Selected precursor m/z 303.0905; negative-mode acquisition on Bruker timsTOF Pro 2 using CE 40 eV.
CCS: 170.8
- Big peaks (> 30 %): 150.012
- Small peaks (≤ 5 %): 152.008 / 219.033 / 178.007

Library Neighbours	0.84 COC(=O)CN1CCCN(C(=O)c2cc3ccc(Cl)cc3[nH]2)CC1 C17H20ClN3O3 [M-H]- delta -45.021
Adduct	[M-H]-
Candidate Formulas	C16H17ClN2O2 (-0.3 ppm), C14H13FN4O3 (+2.0 ppm), C9H14ClFN8O (+4.8 ppm), C12H10F2N8 (-6.2 ppm); 53 CHNOPSFCl formulas within 10 ppm
Formula	C16H17ClN2O2
Groups	amide, benzene ring, indole, morpholine, aryl chloride
Smiles	C1COC2CCCC2N1C(=O)c1[nH]c2ccccc2c1Cl
